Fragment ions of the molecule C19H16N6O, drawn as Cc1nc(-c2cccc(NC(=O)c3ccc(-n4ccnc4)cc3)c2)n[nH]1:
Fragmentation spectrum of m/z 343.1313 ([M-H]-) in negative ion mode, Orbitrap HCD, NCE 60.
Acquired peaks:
41.998 8
67.030 28
115.030 6
143.061 67
156.033 6
156.057 27
157.064 5
199.063 100
